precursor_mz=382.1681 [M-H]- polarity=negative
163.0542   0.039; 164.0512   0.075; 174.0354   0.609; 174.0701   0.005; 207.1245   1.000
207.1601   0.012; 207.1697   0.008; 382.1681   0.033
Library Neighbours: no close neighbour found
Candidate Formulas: C20H22FN5O2 (-1.0 ppm), C12H24ClF2N9O (-1.7 ppm), C14H27ClF5N3O (-2.4 ppm), C9H25ClF3N9O2 (-4.7 ppm); 32 CHNOPSFCl formulas within 5 ppm
Formula: C20H22FN5O2
Fragments: 207.1245 C10H15N4O-
Smiles: CC(=O)Nc1cn[nH]c1C1CCCN(C(=O)Cc2c[nH]c3cc(F)ccc23)C1
Instrument: Orbitrap ID-X
Collision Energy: 30% (normalized)
